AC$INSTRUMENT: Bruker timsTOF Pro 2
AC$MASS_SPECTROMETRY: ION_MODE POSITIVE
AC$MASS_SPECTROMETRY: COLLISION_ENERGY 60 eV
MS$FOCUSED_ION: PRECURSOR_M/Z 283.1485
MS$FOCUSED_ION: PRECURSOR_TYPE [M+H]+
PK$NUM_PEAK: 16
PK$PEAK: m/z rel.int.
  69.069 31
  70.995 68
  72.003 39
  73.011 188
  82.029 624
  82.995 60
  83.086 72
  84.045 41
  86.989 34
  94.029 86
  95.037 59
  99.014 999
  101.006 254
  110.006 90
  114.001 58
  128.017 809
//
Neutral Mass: 282.1402
Precursor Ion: C14H23N2O2S+
Fragments: 128.017 C5H6NOS+; 110.006 C5H4NS+; 101.006 C4H5OS+; 99.014 C4H5NS+; 83.086 C6H11+; 82.029 C4H4NO+; 73.011 C3H5S+; 70.995 C3H3S+
Formula: C14H22N2O2S
Groups: amide, thioether
Name: N-(2-cyclohexylethyl)-2-{[(1,2-oxazol-3-yl)methyl]sulfanyl}acetamide
Smiles: O=C(CSCc1ccon1)NCCC1CCCCC1
